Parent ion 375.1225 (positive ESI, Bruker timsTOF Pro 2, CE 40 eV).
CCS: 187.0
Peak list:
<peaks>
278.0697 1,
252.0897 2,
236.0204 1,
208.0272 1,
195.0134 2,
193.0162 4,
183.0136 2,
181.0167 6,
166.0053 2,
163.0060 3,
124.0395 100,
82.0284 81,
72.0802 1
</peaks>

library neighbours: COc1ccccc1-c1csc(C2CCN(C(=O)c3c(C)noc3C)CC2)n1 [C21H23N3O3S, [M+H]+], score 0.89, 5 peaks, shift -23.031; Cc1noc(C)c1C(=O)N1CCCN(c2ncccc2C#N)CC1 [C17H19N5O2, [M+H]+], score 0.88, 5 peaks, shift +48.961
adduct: [M+H]+
formula: C18H19ClN4O3
fragments: 193.0162 C9H6ClN2O+, 181.0167 C8H6ClN2O+, 124.0395 C6H6NO2+, 82.0284 C4H4NO+
smiles: CCCN(Cc1nc2cc(Cl)ccc2c(=O)[nH]1)C(=O)c1c(C)noc1C
